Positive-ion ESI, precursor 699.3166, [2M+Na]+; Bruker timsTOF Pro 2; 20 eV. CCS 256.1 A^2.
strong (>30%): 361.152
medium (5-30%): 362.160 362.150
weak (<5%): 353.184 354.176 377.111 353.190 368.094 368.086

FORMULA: C20H22N2O3
FRAGMENTS: 361.152 C20H22N2NaO3+
